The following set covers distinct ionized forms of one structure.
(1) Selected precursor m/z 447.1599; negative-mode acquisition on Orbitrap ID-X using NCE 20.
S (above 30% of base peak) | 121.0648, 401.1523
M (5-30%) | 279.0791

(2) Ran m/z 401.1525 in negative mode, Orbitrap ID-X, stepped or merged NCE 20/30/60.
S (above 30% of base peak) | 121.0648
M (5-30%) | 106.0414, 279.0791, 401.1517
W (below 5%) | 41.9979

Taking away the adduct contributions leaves 402.1617 from 447.1599 as [M+HCOO]-; 402.1598 from 401.1525 as [M-H]-.
So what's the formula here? C21H26N2O4S. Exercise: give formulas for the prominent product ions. from the [M+HCOO]- precursor, 401.1523 C21H25N2O4S-. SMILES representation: CCc1ccc(OCCCNS(=O)(=O)c2ccc(C3CNC(=O)C3)cc2)cc1.
